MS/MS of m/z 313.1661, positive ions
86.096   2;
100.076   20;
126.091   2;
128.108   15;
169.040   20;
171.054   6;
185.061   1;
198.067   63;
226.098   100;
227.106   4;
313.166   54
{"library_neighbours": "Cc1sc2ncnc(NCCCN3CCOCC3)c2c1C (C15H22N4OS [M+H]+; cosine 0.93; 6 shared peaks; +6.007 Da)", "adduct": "[M+H]+", "neutral_mass": "312.1586", "formula": "C17H20N4O2", "neutral_losses": "C4H9NO (morpholine) to 226.098", "diagnostic_ions": "100.076 = methylene-morpholinium", "groups": "tertiary amine; benzene ring; morpholine; furan; pyrimidine", "smiles": "c1ccc2c(c1)oc1c(NCCCN3CCOCC3)ncnc12", "instrument": "Bruker timsTOF Pro 2", "collision_energy": "stepped 20/40/60 eV", "ccs": "172.7"}
